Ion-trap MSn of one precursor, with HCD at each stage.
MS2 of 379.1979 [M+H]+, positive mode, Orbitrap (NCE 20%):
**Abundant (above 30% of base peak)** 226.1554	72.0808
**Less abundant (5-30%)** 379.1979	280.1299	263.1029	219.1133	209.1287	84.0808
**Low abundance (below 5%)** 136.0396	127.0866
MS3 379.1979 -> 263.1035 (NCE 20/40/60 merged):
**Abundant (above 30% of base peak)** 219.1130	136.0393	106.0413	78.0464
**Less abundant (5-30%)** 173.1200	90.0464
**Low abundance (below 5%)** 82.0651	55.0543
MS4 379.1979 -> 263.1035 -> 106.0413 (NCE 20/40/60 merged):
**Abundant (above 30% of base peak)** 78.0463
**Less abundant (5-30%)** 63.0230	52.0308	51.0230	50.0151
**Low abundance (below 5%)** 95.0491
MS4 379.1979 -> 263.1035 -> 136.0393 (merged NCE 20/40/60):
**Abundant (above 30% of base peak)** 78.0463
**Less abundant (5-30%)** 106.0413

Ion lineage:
C18H27N4O5+ -(C5H12N2O)-> C13H15N2O4+ -(C6H9N2O3)-> C7H6O+
C18H27N4O5+ -(C5H12N2O)-> C13H15N2O4+ -(C6H9NO2)-> C7H6NO2+
Q: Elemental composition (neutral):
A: C18H26N4O5
Q: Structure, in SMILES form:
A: NC(CCCCNC(=O)OCc1ccc([N+](=O)[O-])cc1)C(=O)N1CCCC1
